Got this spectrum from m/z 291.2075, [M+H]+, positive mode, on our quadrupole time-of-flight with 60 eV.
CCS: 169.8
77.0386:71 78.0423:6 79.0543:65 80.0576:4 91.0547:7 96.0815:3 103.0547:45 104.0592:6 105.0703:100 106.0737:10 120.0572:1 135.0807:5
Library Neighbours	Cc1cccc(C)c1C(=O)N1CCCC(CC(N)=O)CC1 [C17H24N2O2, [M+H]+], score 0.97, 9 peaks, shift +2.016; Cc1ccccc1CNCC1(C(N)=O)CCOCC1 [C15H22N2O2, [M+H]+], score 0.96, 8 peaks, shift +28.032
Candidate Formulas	C10H26N8S (+0.4 ppm), C14H27FN2O3 (-1.2 ppm), C17H26N2O2 (+2.7 ppm); 9 CHNOPSFCl formulas within 10 ppm
Formula	C17H26N2O2
Diagnostic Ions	91.0547 = benzyl/tropylium; 77.0386 = phenyl
Groups	amide; methoxy; tertiary amine; benzene ring; piperidine
Smiles	COc1cccc(CN2CCC(CNC(C)=O)CC2)c1C
